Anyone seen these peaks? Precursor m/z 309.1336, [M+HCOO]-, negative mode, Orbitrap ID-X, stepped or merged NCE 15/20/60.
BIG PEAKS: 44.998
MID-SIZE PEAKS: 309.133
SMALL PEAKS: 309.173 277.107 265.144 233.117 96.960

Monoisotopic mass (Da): 264.1362. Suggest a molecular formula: C15H20O4. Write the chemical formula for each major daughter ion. 44.998 CHO2-. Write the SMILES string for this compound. C=C1C(=O)OC2CC(C)C3CC(=O)C(O)C3(C)CC12. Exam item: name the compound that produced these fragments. Peruvinine. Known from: Geigeria ornativa, Ambrosia psilostachya, Ambrosia peruviana.
